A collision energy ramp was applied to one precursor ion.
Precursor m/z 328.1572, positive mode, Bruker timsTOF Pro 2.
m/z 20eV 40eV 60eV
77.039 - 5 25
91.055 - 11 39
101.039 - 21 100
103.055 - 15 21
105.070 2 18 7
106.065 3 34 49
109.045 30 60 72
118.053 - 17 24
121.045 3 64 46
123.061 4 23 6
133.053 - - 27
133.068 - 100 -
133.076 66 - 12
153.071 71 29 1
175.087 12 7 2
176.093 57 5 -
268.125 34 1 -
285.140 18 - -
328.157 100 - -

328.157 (C17H19FN5O+) rules the low-energy spectrum, and 101.039 (C8H5+) rules the high-energy one.
{"adduct": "[M+H]+", "fragments": "176.093 C8H10N5+, 153.071 C9H10FO+, 123.061 C8H8F+, 121.045 C8H6F+, 109.045 C7H6F+, 105.070 C8H9+, 103.055 C8H7+, 101.039 C8H5+", "formula": "C17H18FN5O", "smiles": "c1(C)ccc(-n2nnnc2NCC(OC)c2ccc(F)cc2)cc1"}
